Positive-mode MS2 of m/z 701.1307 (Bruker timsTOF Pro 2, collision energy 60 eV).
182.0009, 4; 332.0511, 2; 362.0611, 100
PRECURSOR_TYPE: [2M+Na]+
Elemental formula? C14H17N3O3S2
Precursor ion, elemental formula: C28H34N6NaO6S4+
Annotated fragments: 182.0009 C6H4N3O2S+
Annotated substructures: sulfonamide, piperidine, thiophene, imidazole
Any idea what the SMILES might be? c12sccc1CCOC21CCN(S(=O)(=O)c2ncc[nH]2)CC1
